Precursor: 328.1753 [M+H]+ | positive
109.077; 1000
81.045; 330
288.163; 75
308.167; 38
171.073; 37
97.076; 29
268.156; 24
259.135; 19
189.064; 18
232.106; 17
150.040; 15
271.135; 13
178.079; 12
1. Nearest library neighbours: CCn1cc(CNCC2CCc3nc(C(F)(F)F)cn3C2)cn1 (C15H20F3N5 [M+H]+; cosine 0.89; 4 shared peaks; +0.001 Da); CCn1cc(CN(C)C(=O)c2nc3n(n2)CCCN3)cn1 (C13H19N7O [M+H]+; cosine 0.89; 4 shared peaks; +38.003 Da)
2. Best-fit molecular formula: C15H20F3N5
3. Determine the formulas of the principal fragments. 308.167 C15H20F2N5+, 288.163 C15H19FN5+, 171.073 C8H9F2N2+, 109.077 C6H9N2+, 81.045 C4H5N2+
4. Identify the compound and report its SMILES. CCn1nccc1CNCC1CCc2nc(C(F)(F)F)cn2C1
5. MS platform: Bruker timsTOF Pro 2
6. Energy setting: 40 eV
7. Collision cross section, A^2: 168.3
